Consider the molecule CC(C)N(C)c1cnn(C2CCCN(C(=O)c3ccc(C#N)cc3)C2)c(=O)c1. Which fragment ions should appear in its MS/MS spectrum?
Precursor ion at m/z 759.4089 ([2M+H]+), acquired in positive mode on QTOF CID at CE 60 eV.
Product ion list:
intense [above 30% of base peak]:
380.2100
moderate [5-30%]:
213.1036, 168.1141
faint [below 5%]:
297.1334
